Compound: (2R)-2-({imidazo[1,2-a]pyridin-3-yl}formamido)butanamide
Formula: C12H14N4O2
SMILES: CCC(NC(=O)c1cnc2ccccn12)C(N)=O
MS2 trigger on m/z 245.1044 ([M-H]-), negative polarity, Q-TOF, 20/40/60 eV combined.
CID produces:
127.0510 100 C5H7N2O2-
117.0454 56 C7H5N2-
245.1049 45 C12H13N4O2-
99.0561 2 C4H7N2O-
CCS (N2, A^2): 156.1
